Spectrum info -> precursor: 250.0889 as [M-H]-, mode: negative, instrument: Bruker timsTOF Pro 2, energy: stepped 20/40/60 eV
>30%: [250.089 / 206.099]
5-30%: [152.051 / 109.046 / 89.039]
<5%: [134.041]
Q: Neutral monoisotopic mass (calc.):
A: 251.0958
Q: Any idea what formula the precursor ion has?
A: C13H13FNO3-
Q: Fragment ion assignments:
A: 206.099 C12H13FNO-; 152.051 C8H7FNO-; 109.046 C7H6F-; 89.039 C7H5-
Q: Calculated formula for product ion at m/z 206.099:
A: C12H13FNO-
Q: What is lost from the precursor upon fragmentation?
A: CO2 (carbon dioxide) to 206.099
Q: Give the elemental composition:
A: C13H14FNO3
Q: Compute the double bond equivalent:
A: 7
Q: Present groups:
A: carboxylic acid, amide, benzene ring, pyrrolidine, aryl fluoride
Q: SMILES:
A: Cc1ccc(C(=O)N2CCC(C(=O)O)C2)cc1F
